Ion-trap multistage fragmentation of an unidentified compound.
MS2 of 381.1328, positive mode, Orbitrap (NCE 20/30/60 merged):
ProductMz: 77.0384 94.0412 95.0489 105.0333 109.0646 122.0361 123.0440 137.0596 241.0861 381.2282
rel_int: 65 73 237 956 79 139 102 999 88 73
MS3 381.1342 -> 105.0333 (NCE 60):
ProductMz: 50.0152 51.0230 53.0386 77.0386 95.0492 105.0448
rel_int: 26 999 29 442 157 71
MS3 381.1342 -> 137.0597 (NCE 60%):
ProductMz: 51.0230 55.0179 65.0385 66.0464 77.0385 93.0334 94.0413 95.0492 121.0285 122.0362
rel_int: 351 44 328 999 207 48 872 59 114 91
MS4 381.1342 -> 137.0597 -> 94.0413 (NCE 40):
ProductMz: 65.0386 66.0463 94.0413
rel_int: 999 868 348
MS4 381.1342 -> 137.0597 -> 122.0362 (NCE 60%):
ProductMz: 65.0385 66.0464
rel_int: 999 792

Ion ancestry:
C22H21O6+ -(C15H16O5)-> C7H5O+
C22H21O6+ -(C14H12O4)-> C8H9O2+ -(C2H3O)-> C6H6O+
C22H21O6+ -(C14H12O4)-> C8H9O2+ -(CH3)-> C7H6O2+
ADDUCT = [M+H-H2O]+
FORMULA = C22H22O7
CLASS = Benzenoids > Benzene and substituted derivatives > Benzoic acids and derivatives
SMILES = COC1C=C(COC(=O)c2ccccc2)C(O)C(OC(=O)c2ccccc2)C1O
